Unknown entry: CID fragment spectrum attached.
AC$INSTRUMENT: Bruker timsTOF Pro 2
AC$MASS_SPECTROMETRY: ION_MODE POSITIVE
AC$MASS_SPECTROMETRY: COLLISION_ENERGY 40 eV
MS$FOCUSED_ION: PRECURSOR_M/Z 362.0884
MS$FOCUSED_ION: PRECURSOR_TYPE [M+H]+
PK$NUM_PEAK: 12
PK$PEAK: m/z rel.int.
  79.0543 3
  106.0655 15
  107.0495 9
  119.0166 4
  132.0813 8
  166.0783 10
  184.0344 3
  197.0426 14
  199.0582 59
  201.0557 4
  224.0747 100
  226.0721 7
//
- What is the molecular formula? C18H19NO3S2
- Give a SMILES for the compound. O=S1(=O)CCC(NC(=O)C(Sc2ccccc2)c2ccccc2)C1
